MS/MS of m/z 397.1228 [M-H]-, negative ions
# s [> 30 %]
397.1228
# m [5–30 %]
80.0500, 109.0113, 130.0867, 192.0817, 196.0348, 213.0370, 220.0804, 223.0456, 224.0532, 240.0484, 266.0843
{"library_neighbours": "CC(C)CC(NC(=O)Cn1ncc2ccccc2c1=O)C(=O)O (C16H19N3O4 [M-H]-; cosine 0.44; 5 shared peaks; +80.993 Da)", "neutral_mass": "398.1300", "candidate_formulas": "C21H22N2O4S (+0.1 ppm), C20H24ClFO5 (+1.1 ppm), C19H24FO6P (+1.6 ppm), C22H23FN2S2 (+3.5 ppm), C18H20F6O3 (-4.0 ppm); 87 CHNOPSFCl formulas within 5 ppm", "formula": "C21H22N2O4S", "rdbe": "12", "smiles": "O=C(C(c1ccccc1)n1sc2ccccc2c1=O)N1CC(CO)C(CO)C1", "instrument": "Orbitrap ID-X", "collision_energy": "merged NCE 20/45/60"}
